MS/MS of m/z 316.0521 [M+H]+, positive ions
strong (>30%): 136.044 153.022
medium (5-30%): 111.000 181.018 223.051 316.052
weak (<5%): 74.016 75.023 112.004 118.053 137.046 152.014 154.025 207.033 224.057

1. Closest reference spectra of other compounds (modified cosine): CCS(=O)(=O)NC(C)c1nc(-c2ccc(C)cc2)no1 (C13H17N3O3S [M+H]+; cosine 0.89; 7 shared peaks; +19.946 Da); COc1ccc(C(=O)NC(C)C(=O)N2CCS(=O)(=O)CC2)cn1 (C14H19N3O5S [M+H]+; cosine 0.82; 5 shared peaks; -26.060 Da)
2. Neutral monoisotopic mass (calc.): 315.0444
3. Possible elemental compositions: C12H14ClN3O3S (+1.2 ppm), C13H9F4N3S (-1.6 ppm), C18H9N3OS (-5.7 ppm), C10H13ClF3N3OS (+9.0 ppm), C9H9F4N3O5 (-9.6 ppm); 68 CHNOPSFCl formulas within 10 ppm
4. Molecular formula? C12H14ClN3O3S
5. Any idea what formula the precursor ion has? C12H15ClN3O3S+
6. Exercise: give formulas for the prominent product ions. 181.018 C8H6ClN2O+, 153.022 C7H6ClN2+, 136.044 C4H10NO2S+, 111.000 C6H4Cl+
7. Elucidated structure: CCS(=O)(=O)NC(C)c1nc(-c2cccc(Cl)c2)no1
8. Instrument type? Bruker timsTOF Pro 2
9. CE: stepped 20/40/60 eV
10. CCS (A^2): 168.3
